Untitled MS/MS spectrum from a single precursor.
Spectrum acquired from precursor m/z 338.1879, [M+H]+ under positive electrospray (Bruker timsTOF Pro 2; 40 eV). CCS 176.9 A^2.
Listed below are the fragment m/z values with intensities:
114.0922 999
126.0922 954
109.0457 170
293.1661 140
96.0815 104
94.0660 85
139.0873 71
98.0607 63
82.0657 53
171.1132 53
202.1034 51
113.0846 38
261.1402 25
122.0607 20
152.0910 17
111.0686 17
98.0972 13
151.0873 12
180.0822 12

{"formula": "C17H24FN3O3", "name": "1-({[(2-fluorophenyl)methyl](methyl)carbamoyl}methyl)-2-(methoxymethyl)pyrrolidine-2-carboxamide", "smiles": "COCC1(C(N)=O)CCCN1CC(=O)N(C)Cc1ccccc1F"}
